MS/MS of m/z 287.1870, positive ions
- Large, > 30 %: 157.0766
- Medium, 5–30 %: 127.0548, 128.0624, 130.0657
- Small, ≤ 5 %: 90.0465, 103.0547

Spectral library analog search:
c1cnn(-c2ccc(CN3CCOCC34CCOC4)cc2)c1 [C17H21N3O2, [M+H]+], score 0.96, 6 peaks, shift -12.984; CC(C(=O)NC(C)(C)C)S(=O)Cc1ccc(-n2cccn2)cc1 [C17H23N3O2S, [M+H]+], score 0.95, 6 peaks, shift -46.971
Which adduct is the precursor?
[M+H]+
Formula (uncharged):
C16H22N4O
Proposed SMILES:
CN1CCOC(CNCc2ccc(-n3cccn3)cc2)C1
Any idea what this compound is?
[(4-methylmorpholin-2-yl)methyl]({[4-(1H-pyrazol-1-yl)phenyl]methyl})amine
Which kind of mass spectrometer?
Bruker timsTOF Pro 2
Which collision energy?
40 eV
Collision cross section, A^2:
167.9
